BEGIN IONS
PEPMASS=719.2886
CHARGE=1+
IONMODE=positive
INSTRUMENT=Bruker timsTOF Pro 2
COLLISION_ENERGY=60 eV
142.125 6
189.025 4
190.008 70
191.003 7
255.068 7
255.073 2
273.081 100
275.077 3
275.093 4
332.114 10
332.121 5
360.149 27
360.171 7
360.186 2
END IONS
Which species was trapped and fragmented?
[2M+H]+
Molecular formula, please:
C17H21N5O2S
Precursor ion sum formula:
C34H43N10O4S2+
Hydrogen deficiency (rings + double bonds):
10
Deduced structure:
CC1C(N2CCOCC2)CCN1C(=O)c1csc(-c2cnccn2)n1
